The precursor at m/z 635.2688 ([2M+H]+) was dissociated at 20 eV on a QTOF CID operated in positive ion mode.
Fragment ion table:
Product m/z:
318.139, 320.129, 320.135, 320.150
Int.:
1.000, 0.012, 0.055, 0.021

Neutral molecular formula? C15H19N5OS
